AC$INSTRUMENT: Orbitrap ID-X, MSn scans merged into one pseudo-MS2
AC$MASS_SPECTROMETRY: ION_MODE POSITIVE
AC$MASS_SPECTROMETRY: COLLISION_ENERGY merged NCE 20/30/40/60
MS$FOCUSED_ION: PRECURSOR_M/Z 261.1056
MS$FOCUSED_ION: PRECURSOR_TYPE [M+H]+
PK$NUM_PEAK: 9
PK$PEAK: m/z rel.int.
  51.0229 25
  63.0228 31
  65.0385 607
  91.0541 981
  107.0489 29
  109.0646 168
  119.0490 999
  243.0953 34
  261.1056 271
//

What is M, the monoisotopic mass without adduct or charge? 260.0983
Formula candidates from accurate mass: C14H16N2OS (0.0 ppm), C8H15F3N2O4 (-0.3 ppm), C9H19F2O4P (-2.2 ppm), C8H19Cl2FN4 (+4.8 ppm), C9H16F4N2S (+5.0 ppm); 11 CHNOPSFCl formulas within 5 ppm
Formula: C14H16N2OS
Which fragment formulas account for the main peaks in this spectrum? 243.0953 C14H15N2S+; 119.0490 C8H7O+; 91.0541 C7H7+
Losses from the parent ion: H2O (water) to 243.0953
Present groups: amide; benzene ring; thiazole
Give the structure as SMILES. Cc1ccccc1C(=O)Nc1ncc(C(C)C)s1
